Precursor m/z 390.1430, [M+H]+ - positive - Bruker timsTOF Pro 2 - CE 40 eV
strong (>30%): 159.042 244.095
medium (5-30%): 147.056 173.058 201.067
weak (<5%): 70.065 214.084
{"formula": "C20H18F3N3O2", "smiles": "CN(Cc1ccc(C(F)(F)F)cc1)C(=O)CCn1cnc2ccccc2c1=O", "name": "N-methyl-3-(4-oxo-3,4-dihydroquinazolin-3-yl)-N-{[4-(trifluoromethyl)phenyl]methyl}propanamide"}
